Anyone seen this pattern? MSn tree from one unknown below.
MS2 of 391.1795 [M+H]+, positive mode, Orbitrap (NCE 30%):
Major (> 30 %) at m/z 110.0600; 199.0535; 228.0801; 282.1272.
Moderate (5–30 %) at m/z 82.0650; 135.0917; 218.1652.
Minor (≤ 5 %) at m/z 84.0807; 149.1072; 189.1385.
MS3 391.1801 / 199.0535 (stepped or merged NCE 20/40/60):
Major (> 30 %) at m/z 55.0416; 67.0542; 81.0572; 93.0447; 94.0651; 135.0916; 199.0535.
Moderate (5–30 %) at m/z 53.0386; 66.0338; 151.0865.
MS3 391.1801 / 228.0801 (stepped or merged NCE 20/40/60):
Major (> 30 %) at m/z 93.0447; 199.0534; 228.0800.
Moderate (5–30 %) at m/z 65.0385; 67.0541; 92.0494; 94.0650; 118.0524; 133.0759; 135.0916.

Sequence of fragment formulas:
C19H27N4O3S+, minus C11H16N2O gives C8H11N2O2S+
C19H27N4O3S+, minus C10H13NO gives C9H14N3O2S+
formula	C19H26N4O3S
smiles	Cc1cccnc1OC1CCN(S(=O)(=O)c2c3c(nn2C)CCCC3)CC1
